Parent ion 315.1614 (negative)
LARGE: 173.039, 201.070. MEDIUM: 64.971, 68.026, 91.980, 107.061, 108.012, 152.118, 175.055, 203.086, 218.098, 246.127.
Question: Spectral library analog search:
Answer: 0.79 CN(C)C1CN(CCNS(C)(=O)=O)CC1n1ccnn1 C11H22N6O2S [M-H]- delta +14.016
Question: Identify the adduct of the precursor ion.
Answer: [M-H]-
Question: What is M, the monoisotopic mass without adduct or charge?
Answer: 316.1681
Question: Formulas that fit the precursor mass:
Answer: C20H20N4 (-0.4 ppm), C12H24N6O2S (+1.7 ppm), C10H23F3N6S (+9.4 ppm); 28 CHNOPSFCl formulas within 10 ppm
Question: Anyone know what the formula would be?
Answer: C12H24N6O2S
Question: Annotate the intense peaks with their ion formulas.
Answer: 203.086 C8H15N2O2S-, 201.070 C8H13N2O2S-, 173.039 C6H9N2O2S-
Question: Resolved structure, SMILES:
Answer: S(=O)(=O)(CC)NCCN1CC(N(C)C)C(n2ccnn2)C1
Question: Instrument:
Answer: Bruker timsTOF Pro 2
Question: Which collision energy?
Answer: 40 eV
Question: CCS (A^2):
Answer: 172.4
